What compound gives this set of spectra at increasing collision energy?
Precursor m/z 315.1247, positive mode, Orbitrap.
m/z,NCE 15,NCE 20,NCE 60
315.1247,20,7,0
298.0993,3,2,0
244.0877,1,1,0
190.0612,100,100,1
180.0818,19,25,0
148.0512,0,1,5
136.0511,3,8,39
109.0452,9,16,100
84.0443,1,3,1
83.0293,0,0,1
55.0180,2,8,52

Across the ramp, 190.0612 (C9H8N3O2+) is the base peak at the low end and 109.0452 (C7H6F+) at the high end.
{"adduct": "[M+H]+", "formula": "C16H15FN4O2", "smiles": "O=C(CCn1ccn2nccc2c1=O)NCc1ccc(F)cc1"}
